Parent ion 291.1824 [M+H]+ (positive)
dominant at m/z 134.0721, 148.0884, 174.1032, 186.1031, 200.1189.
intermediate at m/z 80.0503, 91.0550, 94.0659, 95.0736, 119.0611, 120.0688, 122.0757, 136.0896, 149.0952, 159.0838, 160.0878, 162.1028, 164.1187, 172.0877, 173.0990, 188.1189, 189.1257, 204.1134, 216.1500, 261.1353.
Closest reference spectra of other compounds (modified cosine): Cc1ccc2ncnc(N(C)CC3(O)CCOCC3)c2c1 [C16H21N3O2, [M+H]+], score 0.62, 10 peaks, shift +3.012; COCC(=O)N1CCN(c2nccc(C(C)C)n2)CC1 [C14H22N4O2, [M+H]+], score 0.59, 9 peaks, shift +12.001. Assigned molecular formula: C15H22N4O2. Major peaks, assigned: 200.1189 C12H14N3+, 186.1031 C11H12N3+, 174.1032 C10H12N3+, 148.0884 C8H10N3+, 134.0721 C7H8N3+. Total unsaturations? 7. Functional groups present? lactam; piperidine; morpholine; pyrimidine. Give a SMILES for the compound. CC(C)(C)c1ccnc(N2CCC3OCC(=O)NC3C2)n1. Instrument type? Bruker timsTOF Pro 2. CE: 60 eV. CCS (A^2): 170.4.
